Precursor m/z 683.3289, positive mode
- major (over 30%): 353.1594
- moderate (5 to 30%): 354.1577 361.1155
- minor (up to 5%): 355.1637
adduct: [2M+Na]+
formula: C17H22N4O3
precursor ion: C34H44N8NaO6+
fragments: 353.1594 C17H22N4NaO3+
groups: amide, morpholine
smiles: Cc1ccn(C)c1C(=O)N1CCOC(C)C1c1nc(C2CC2)no1
name: (2R,3S)-3-(3-cyclopropyl-1,2,4-oxadiazol-5-yl)-4-(1,3-dimethyl-1H-pyrrole-2-carbonyl)-2-methylmorpholine
instrument: Bruker timsTOF Pro 2
collision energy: 40 eV
ccs: 251.7
